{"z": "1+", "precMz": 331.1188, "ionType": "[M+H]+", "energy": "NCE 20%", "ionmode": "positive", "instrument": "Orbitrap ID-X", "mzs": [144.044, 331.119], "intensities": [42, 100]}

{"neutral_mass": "330.1117", "formula": "C19H14N4O2", "groups": "benzene ring, indole", "name": "2-ethyl-5-[5-(1H-indol-4-yl)-1,2,4-oxadiazol-3-yl]-1,3-benzoxazole", "smiles": "CCc1nc2cc(-c3noc(-c4cccc5[nH]ccc45)n3)ccc2o1"}
